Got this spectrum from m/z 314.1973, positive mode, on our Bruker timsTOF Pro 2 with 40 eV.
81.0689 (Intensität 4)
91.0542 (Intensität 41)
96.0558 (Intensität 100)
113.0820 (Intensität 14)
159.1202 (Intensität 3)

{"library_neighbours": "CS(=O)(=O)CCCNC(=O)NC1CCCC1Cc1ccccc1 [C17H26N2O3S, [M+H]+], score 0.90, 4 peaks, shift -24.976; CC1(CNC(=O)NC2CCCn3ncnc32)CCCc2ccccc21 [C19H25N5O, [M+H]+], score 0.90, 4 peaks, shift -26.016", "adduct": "[M+H]+", "formula": "C17H23N5O", "smiles": "CC(NC(=O)NC(c1ccccc1)C1CCCC1)c1nc[nH]n1"}
